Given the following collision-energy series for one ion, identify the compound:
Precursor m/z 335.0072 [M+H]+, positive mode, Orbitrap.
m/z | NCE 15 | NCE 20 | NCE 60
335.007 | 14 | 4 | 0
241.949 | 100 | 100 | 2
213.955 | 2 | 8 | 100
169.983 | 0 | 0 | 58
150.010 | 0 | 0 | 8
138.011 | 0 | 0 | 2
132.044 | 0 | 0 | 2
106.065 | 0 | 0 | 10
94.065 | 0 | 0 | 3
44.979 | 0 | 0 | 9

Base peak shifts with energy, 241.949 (C9H5ClNOS2+) first, then 213.955 (C8H5ClNS2+) at the top of the ramp.
{"fragments": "241.949 C9H5ClNOS2+, 213.955 C8H5ClNS2+, 169.983 C7H5ClNS+, 106.065 C7H8N+", "formula": "C15H11ClN2OS2", "smiles": "O=C(CSc1nc2cc(Cl)ccc2s1)Nc1ccccc1"}
